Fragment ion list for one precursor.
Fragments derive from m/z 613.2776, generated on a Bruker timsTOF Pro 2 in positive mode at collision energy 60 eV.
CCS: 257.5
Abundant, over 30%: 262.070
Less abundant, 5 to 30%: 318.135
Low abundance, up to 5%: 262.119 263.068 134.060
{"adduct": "[2M+Na]+", "neutral_mass": "295.1433", "precursor_ion": "C32H34N10NaO2+", "fragments": "262.070 C12H9N5NaO+", "formula": "C16H17N5O", "rdbe": "11", "groups": "amide; benzene ring; imidazole", "smiles": "CC(C)(C)n1c(NC(=O)c2cnccn2)nc2ccccc21"}
